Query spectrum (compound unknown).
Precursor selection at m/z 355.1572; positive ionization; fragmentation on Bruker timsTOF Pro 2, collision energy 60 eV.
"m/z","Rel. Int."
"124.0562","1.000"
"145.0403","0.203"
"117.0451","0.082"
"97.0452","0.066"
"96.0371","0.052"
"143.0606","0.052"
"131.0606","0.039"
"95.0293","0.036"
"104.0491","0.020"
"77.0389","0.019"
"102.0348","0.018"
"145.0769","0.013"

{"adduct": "[M+H]+", "formula": "C19H19FN4O2", "smiles": "CN(CCC(=O)Nc1ccccc1C#N)CC(=O)Nc1cccc(F)c1"}
